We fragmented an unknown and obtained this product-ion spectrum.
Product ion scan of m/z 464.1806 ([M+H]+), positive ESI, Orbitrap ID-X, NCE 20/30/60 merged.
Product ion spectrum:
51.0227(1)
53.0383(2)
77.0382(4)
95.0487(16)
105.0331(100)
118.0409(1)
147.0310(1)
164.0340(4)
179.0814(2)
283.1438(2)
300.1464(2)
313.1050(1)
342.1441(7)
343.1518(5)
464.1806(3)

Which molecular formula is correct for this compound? C25H25N3O6. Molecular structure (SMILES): CCOc1cc(NC(=O)c2ccc(C)c([N+](=O)[O-])c2)c(OCC)cc1NC(=O)c1ccccc1.
